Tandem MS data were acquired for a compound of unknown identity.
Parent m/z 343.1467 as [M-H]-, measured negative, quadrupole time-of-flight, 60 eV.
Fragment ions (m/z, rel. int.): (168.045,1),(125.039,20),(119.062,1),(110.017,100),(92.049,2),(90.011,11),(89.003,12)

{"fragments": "110.017 C6H3FO-, 90.011 C6H2O-, 89.003 C6HO-", "formula": "C19H21FN2O3", "groups": "amide; methoxy; benzene ring; aryl fluoride", "smiles": "COc1cc(C(=O)NCc2ccc(NC(=O)C(C)C)cc2)ccc1F"}
